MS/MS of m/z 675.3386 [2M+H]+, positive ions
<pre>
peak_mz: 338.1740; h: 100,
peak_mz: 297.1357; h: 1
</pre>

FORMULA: C17H19N7O
FRAGMENTS: 338.1740 C17H20N7O+
INSTRUMENT: Bruker timsTOF Pro 2
COLLISION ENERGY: 20 eV
CCS: 245.3
